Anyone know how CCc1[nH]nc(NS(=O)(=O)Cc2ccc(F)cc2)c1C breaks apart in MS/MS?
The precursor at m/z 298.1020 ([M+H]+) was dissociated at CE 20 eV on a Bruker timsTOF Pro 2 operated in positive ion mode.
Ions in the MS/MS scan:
298.102 [14] [C13H17FN3O2S+]
280.090 [3] [C13H15FN3OS+]
234.141 [72]
214.134 [11]
174.051 [7]
172.055 [100]
138.103 [19]
109.045 [74] [C7H6F+]
CCS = 161.9
